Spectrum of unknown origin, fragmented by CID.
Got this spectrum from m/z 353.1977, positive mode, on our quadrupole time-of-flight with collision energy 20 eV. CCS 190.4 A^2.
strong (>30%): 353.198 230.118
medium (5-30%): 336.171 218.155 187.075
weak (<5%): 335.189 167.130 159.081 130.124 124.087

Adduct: [M+H]+
Precursor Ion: C20H25N4O2+
Fragments: 336.171 C20H22N3O2+; 230.118 C14H16NO2+; 187.075 C12H11O2+; 167.130 C8H15N4+; 159.081 C11H11O+
Neutral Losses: H3N (ammonia) to 336.171
Formula: C20H24N4O2
Rdbe: 11
Smiles: o1cc(CC(=O)N2CCNCC2c2cnn(C)c2)c2ccc(C)c(C)c12
